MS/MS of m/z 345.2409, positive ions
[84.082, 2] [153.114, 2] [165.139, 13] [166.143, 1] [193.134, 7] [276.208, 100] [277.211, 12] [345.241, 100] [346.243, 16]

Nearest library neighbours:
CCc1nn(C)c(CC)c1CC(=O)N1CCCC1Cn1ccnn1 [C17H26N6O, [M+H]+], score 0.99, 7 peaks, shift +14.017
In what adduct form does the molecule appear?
[M+H]+
Determine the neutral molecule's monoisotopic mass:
344.2325
Which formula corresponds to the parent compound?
C18H28N6O
Fragment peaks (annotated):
276.208 C16H26N3O+, 193.134 C11H17N2O+, 165.139 C10H17N2+
Proposed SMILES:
Cc1nn(CC(C)C)c(C)c1CC(=O)N1CCCC1Cn1ccnn1
Which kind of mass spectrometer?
Bruker timsTOF Pro 2
Energy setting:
20 eV
Collision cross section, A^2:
178.0
